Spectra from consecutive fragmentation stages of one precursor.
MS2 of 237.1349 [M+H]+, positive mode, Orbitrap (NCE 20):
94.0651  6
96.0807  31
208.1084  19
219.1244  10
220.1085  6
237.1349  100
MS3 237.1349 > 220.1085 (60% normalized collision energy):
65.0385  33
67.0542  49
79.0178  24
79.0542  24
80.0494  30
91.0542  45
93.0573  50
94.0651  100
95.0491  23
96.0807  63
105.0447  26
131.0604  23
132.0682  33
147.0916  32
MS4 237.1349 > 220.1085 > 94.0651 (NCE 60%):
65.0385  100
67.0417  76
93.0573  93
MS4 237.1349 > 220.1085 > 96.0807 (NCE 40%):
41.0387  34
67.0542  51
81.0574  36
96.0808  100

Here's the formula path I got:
C11H17N4O2+ -(H3N)-> C11H14N3O2+ -(C5H6N2O2)-> C6H8N+
C11H17N4O2+ -(H3N)-> C11H14N3O2+ -(C5H4N2O2)-> C6H10N+
FORMULA	C11H16N4O2
SMILES	c12cc(C(N)=O)nn1CC1(CCNCC1)OC2
